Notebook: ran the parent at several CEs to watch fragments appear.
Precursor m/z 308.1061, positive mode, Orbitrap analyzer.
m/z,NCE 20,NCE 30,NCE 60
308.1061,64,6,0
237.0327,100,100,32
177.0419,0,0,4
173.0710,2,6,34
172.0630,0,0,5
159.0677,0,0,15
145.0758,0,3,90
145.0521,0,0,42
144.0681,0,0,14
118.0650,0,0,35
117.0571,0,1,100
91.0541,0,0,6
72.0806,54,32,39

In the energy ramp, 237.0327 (C10H9N2O3S+) starts as the base peak and 117.0571 (C8H7N+) ends as it.
Selected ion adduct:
[M+H]+
Determine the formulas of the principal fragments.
237.0327 C10H9N2O3S+; 173.0710 C10H9N2O+; 159.0677 C10H9NO+; 145.0758 C9H9N2+; 145.0521 C9H7NO+; 144.0681 C9H8N2+; 118.0650 C8H8N+; 117.0571 C8H7N+
Identify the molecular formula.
C14H17N3O3S
Compound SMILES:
c1ccc(-c2ccc(CNS(=O)(=O)N3CCCC3)cn2)o1
